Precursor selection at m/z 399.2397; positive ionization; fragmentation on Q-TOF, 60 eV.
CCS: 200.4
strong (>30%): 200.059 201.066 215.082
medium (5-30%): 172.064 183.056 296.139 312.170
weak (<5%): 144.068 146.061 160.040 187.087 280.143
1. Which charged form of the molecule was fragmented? [M+H]+
2. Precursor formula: C22H31N4O3+
3. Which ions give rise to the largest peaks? 215.082 C12H11N2O2+, 201.066 C11H9N2O2+, 200.059 C11H8N2O2+
4. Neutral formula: C22H30N4O3
5. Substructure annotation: amide, methoxy, tertiary amine, benzene ring, piperidine, morpholine, pyrazole
6. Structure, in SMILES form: N1(CC2CCCCN2C(=O)c2cnn(-c3ccccc3OC)c2C)CCOCC1
